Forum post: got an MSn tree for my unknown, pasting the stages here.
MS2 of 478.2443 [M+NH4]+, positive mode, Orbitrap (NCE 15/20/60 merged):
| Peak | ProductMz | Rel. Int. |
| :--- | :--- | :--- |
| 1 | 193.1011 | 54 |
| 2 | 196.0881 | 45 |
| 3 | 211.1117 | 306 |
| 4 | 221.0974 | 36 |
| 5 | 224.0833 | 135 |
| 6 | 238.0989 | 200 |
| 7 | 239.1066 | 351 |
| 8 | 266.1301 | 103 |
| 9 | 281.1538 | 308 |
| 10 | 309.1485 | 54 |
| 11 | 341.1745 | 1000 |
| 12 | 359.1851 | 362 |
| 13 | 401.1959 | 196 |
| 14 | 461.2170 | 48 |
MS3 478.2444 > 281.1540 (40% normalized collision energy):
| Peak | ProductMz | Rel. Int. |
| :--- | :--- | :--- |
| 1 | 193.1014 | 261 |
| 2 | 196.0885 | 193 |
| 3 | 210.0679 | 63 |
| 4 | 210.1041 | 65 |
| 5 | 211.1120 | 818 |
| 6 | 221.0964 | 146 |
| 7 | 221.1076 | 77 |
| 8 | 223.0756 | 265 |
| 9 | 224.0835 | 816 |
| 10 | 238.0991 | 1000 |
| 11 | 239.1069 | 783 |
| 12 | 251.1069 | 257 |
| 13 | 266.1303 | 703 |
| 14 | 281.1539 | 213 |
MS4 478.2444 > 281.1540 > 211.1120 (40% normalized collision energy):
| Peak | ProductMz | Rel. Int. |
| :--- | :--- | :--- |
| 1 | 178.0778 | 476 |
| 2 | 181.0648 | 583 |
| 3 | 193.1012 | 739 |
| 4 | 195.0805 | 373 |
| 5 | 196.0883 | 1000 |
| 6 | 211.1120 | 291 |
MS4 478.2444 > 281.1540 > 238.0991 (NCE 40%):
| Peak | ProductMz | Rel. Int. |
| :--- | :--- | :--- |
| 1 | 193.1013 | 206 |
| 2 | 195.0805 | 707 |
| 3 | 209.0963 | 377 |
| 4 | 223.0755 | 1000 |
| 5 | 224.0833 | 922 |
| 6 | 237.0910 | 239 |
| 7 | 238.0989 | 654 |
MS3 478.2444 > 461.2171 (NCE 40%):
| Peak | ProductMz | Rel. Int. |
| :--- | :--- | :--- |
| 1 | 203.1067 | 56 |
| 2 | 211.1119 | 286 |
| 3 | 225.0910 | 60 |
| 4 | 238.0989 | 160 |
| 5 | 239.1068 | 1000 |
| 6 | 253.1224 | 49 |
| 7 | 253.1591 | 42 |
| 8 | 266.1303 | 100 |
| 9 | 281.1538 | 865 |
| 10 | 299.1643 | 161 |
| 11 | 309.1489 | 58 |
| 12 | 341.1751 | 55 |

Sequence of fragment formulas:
C25H36NO8+ -(C6H15NO6)-> C19H21O2+ -(C4H6O)-> C15H15O+
C25H36NO8+ -(C6H15NO6)-> C19H21O2+ -(C3H7)-> C16H14O2+
C25H36NO8+ -(H3N)-> C25H33O8+
What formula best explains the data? C25H32O8. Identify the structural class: Diterpenoids. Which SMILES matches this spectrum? Oc1cc(C(C)C)cc2c1C1(C)C(OC(C)=O)CCC(C)(C(=O)OC)C1C(OC(C)=O)C2=O.
